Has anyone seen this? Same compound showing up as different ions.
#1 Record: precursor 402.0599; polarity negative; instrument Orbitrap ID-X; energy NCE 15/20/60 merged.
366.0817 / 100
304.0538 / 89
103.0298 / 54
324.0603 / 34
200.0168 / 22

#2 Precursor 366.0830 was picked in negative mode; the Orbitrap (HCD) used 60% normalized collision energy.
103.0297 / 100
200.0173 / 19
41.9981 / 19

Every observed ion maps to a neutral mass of 367.0905 from 402.0599 as [M+Cl]-, 367.0903 from 366.0830 as [M-H]-.
Question: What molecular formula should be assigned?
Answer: C18H14FN5OS
Question: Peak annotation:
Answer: from the [M-H]- precursor, 200.0173 C11H6NOS-; 103.0297 C6H3N2-; 41.9981 CNO-
Question: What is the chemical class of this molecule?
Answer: Anilides
Question: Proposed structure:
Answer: CC1(c2cc(NC(=O)c3ccc(C#N)cn3)ccc2F)C=CSC(N)=N1
Question: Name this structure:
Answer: Atabecestat
